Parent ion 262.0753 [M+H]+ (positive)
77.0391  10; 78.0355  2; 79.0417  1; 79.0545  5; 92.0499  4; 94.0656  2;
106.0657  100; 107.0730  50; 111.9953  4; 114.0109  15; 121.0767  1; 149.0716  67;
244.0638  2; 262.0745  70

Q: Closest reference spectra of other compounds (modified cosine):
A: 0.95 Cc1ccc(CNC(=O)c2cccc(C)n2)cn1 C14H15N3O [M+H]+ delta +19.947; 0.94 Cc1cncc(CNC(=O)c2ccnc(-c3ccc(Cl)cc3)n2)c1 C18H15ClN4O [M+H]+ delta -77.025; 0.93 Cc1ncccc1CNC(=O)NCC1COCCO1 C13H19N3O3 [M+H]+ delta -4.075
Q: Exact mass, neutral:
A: 261.0669
Q: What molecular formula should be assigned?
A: C13H12ClN3O
Q: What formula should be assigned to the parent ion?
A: C13H13ClN3O+
Q: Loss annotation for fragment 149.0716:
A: C5H4ClN
Q: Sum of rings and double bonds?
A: 9
Q: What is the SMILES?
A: c1cnc(C(=O)NCc2ccc(C)nc2)cc1Cl
Q: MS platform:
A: Bruker timsTOF Pro 2
Q: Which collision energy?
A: stepped 20/40/60 eV
